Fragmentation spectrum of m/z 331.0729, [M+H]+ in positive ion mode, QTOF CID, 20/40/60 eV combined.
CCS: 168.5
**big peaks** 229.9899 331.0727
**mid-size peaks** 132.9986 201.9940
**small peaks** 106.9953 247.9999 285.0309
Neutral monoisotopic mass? 330.0650. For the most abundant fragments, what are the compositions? 229.9899 C9H3F3NOS+; 201.9940 C8H3F3NS+. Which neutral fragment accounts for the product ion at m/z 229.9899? C5H11NO. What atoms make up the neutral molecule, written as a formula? C14H13F3N2O2S. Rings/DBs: 8. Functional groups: amide, benzene ring, thiazole, trifluoromethyl. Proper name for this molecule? 4-(3-ethoxyazetidine-1-carbonyl)-2-(trifluoromethyl)-1,3-benzothiazole. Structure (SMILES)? CCOC1CN(C(=O)c2cccc3sc(C(F)(F)F)nc23)C1.
